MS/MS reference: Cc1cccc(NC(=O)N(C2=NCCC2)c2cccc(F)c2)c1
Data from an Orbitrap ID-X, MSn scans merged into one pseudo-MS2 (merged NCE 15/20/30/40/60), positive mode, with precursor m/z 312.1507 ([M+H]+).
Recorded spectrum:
strong (>30%): 179.0978 312.1508
medium (5-30%): 68.0493 113.0396 115.0541 123.0351 162.0712
weak (<5%): 75.0228 109.0447 111.0477 136.0556 161.0634
